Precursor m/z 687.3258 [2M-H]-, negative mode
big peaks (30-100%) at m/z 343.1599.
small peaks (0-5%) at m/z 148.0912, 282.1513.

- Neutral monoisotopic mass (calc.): 344.1671
- State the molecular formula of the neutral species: C18H24N4OS
- What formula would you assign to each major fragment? 343.1599 C18H23N4OS-
- Which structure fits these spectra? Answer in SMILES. CCSCc1ccc(C(=O)N2CCC(c3n[nH]c(C)n3)CC2)cc1
- MS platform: Bruker timsTOF Pro 2
- Which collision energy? 20/40/60 eV combined
- CCS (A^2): 272.7
